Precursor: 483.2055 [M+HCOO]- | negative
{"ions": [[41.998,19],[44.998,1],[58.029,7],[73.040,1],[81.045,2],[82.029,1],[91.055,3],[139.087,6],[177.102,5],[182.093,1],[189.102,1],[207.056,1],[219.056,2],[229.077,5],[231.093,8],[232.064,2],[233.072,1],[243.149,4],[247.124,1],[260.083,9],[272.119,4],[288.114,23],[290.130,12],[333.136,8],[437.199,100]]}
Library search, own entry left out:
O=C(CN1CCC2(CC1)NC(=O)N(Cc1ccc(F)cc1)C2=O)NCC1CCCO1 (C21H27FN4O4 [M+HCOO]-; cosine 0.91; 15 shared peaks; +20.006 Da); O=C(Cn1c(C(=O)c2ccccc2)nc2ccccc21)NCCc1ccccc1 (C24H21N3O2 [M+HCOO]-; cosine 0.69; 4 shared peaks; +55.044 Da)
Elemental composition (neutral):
C24H27FN4O3
Predicted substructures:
amide, imide, tertiary amine, urea, benzene ring, piperidine, aryl fluoride
Proposed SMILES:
O=C(CN1CCC2(CC1)NC(=O)N(Cc1ccc(F)cc1)C2=O)NCCc1ccccc1
MS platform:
Orbitrap ID-X
CE:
NCE 15/20/60 merged
